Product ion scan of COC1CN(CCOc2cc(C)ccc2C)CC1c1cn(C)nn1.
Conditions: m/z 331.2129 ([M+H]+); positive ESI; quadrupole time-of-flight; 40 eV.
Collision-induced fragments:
major (> 30 %) | 107.061 / 94.066 / 121.077 / 111.068 / 122.083 / 126.092 / 149.105
moderate (5–30 %) | 108.081 / 256.158 / 80.050 / 96.081 / 106.066
